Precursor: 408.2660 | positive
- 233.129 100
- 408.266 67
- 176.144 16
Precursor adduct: [M+H]+
What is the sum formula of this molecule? C25H33N3O2
What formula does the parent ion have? C25H34N3O2+
Fragmentation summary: 233.129 C13H17N2O2+; 176.144 C12H18N+
Name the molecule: 4-benzyl-N-({2-[(morpholin-4-yl)methyl]phenyl}methyl)piperidine-1-carboxamide
Compound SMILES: O=C(NCc1ccccc1CN1CCOCC1)N1CCC(Cc2ccccc2)CC1
MS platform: Bruker timsTOF Pro 2
CE: 20 eV
Collision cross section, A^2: 203.4
